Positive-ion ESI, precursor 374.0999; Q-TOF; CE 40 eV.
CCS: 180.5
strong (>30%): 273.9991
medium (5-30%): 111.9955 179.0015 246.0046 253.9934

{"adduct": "[M+H]+", "formula": "C15H15ClF3N5O", "smiles": "O=C(c1cnn(-c2ncccc2Cl)c1C(F)(F)F)N1CCCNCC1", "name": "1-[1-(3-chloropyridin-2-yl)-5-(trifluoromethyl)-1H-pyrazole-4-carbonyl]-1,4-diazepane"}
